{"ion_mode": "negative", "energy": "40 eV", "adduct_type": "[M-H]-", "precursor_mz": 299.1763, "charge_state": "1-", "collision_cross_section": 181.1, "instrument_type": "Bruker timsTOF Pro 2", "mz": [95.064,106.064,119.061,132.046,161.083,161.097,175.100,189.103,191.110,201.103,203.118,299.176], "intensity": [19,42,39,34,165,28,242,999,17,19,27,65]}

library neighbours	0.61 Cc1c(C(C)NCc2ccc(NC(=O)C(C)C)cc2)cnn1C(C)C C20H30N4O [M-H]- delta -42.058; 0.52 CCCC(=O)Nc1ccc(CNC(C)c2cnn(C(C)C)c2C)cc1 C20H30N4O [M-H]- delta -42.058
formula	C18H24N2O2
precursor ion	C18H23N2O2-
fragments	189.103 C11H13N2O-; 175.100 C11H13NO-; 161.083 C10H11NO-; 119.061 C7H7N2-; 106.064 C7H8N-
groups	amide, secondary amine, benzene ring, furan
smiles	CCc1ccc(CNCc2cccc(NC(=O)C(C)C)c2)o1
name	N-[3-({[(5-ethylfuran-2-yl)methyl]amino}methyl)phenyl]-2-methylpropanamide
